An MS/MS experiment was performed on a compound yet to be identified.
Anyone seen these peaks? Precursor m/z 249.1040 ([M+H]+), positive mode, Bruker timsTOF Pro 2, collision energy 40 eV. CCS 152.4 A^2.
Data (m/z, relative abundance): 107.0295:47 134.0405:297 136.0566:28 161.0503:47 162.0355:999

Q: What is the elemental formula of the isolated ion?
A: C13H14FN2O2+
Q: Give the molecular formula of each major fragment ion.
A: 162.0355 C9H5FNO+; 161.0503 C9H6FN2+; 134.0405 C8H5FN+
Q: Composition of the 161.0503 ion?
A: C9H6FN2+
Q: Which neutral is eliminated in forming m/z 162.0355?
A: C4H9NO
Q: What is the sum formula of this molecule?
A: C13H13FN2O2
Q: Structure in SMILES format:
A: O=C(NC1CCOC1)c1c[nH]c2cc(F)ccc12
